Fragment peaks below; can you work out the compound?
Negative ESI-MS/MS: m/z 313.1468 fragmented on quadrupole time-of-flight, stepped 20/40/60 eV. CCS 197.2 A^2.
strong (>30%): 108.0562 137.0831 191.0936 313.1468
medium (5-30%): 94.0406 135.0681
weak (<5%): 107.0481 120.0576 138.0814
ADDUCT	[M-H]-
FORMULA	C17H19FN4O
SMILES	O=C(C1CCC1c1ccc(F)cc1)N1CCC(c2nnc[nH]2)C1
